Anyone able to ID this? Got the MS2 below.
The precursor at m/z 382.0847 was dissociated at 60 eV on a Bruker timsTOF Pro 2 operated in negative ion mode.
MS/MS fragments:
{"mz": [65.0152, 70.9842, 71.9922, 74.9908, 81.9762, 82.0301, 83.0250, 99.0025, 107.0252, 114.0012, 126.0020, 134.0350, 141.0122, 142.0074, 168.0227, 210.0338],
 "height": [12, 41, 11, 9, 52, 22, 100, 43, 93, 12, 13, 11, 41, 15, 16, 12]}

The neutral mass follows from [M-H]- as 382.0847 + 1.0073 = 383.0920 Da.
Formula: C17H16F3N3O2S, +1.2 ppm, RDBE 10 (one of 154 candidates at 10 ppm).
Going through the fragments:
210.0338 C8H8N3O2S-, loss of C9H7F3
168.0227 C6H6N3OS-, loss of C11H9F3O
142.0074 C4H4N3OS-, loss of C13H11F3O
141.0122 C5H5N2OS-, loss of C12H10F3NO
126.0020 C5H4NOS-, loss of C12H11F3N2O
114.0012 C4H4NOS-, loss of C13H11F3N2O
99.0025 C3H3N2S-, loss of C14H12F3NO2
82.0301 C4H4NO-, loss of C13H11F3N2OS
81.9762 C3NS-, loss of C14H15F3N2O2
Explained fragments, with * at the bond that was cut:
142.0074 *NC(=O)c1csc(N*)n1
141.0122 *c1csc(NC(C)=O)n1
114.0012 *C(=O)c1csc(*)n1
99.0025 *Nc1nc(*)cs1
ID: C1(NC(=O)c2csc(NC(C)=O)n2)CC(c2ccc(C(F)(F)F)cc2)C1  FORMULA: C17H16F3N3O2S
